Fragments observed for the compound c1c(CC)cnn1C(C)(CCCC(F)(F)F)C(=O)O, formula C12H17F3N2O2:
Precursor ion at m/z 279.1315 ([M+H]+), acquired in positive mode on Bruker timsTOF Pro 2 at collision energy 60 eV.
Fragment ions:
69.0450 100
73.0454 9
77.0198 8
77.0386 6
81.0454 6
82.0527 14
91.0361 2
97.0454 7
97.0767 86
Ion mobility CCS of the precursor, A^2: 156.9
